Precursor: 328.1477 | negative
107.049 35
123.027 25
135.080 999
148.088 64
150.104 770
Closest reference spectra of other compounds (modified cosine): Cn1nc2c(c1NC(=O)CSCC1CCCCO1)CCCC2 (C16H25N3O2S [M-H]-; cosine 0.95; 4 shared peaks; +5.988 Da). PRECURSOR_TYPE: [M-H]-. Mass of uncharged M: 329.1562. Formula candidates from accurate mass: C18H23N3OS (-3.7 ppm), C14H26ClF2NO3 (-5.9 ppm), C13H23N5O3S (+8.6 ppm), C17H28ClNOS (-9.2 ppm); 41 CHNOPSFCl formulas within 10 ppm. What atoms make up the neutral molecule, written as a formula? C18H23N3OS. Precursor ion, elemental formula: C18H22N3OS-. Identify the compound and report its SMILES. c1ccccc1CSC(C)C(=O)Nc1c2c(nn1C)CCCC2. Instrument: Bruker timsTOF Pro 2. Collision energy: 60 eV. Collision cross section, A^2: 183.7.
